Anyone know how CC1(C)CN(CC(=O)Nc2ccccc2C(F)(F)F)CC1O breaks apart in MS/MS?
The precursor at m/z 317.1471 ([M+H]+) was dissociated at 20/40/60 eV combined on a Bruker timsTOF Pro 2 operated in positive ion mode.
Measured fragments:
+++ > 30 % at m/z 128.107 [C7H14NO+] / 317.148 [C15H20F3N2O2+].
++ 5–30 % at m/z 110.097 [C7H12N+] / 299.137 [C15H18F3N2O+].
+ ≤ 5 % at m/z 82.065 [C5H8N+] / 95.073 [C6H9N+] / 98.097 [C6H12N+] / 130.103.
